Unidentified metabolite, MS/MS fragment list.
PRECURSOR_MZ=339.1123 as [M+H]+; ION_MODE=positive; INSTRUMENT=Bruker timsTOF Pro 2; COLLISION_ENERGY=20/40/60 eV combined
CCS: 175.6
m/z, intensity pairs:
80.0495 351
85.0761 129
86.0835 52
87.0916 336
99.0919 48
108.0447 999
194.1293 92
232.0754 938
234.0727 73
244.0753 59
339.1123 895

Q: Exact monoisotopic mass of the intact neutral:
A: 338.1049
Q: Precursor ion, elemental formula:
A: C14H19N4O4S+
Q: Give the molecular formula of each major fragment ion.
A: 232.0754 C8H14N3O3S+, 108.0447 C6H6NO+, 87.0916 C4H11N2+, 85.0761 C4H9N2+, 80.0495 C5H6N+
Q: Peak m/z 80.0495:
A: C5H6N+
Q: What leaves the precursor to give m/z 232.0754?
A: C6H5NO
Q: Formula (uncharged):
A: C14H18N4O4S
Q: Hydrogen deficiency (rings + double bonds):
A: 8
Q: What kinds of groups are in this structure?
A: tertiary amine, sulfonamide, pyridine, piperazine
Q: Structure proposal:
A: O=S(=O)(Cc1ccon1)N1CCN(Cc2ncccc2O)CC1
